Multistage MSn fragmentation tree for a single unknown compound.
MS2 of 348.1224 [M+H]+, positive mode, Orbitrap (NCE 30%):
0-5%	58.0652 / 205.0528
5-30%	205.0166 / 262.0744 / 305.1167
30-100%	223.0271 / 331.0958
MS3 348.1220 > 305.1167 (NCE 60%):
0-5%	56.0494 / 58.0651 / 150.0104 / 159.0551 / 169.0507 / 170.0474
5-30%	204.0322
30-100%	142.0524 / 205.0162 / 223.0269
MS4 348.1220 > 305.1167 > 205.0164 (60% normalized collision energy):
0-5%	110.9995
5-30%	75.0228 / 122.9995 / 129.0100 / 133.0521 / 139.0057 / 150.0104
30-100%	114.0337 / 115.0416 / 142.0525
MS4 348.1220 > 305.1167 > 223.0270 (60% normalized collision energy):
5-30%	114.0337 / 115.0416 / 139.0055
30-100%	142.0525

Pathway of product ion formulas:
C16H19ClN5O2+ -(CHNO)-> C15H18ClN4O+ -(C5H12N2)-> C10H6ClN2O+
formula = C16H18ClN5O2
smiles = NC(=O)N1CCCN(C(=O)c2ccn(-c3ccc(Cl)cc3)n2)CC1
